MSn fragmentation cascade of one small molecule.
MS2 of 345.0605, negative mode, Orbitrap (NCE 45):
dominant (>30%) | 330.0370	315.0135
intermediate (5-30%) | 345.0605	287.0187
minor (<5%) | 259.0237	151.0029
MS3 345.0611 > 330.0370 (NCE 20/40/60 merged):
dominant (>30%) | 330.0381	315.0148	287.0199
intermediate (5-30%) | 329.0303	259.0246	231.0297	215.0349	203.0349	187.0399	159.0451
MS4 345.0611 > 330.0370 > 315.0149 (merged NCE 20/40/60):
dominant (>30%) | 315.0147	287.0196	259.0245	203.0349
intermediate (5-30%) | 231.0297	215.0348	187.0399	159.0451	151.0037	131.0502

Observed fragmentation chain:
C17H13O8- -(CH3)-> C16H10O8- -(CH3)-> C15H7O8-
Q: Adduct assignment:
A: [M-H]-
Q: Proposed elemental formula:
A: C17H14O8
Q: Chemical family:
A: Phenylpropanoids and polyketides / Flavonoids
Q: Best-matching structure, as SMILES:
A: COc1cc(-c2oc3cc(O)cc(O)c3c(=O)c2O)cc(OC)c1O
Q: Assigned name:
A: Syringetin
Q: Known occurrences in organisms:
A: Pinus halepensis, Pinus brutia
